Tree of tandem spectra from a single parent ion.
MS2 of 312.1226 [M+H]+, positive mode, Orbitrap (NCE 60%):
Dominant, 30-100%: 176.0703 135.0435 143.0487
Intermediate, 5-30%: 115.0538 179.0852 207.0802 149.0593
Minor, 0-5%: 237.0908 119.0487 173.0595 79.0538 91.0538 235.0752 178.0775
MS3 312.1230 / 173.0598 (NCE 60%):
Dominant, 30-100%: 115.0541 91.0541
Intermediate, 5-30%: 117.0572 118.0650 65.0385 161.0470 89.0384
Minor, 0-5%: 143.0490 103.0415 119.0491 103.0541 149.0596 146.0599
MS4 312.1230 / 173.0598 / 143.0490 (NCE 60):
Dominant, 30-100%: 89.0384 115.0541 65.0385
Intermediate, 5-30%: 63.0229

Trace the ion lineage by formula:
C18H18NO4+, minus C7H9NO2 gives C11H9O2+, minus CH2O gives C10H7O+
Formula	C18H17NO4
Smiles	c1c(CC2NCCc3cc4c(cc32)OCO4)ccc2c1OCO2
